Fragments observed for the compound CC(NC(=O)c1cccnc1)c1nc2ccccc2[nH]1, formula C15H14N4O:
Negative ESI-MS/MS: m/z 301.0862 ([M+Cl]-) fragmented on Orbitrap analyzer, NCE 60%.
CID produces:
x = [41.9981, 117.0454, 121.0403, 143.0610]
y = [80, 11, 46, 100]
label = ["CNO-", "C7H5N2-", "C6H5N2O-", "C9H7N2-"]
